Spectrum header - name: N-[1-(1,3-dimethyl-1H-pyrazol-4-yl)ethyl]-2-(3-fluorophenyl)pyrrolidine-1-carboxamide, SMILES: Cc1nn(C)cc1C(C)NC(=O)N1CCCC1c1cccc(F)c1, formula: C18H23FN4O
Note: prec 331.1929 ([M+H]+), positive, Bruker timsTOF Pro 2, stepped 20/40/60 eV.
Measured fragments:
mass/charge	RA
123.092	100
97.077	38
192.082	30
149.077	27
331.194	25
166.098	24
109.045	12
235.125	10
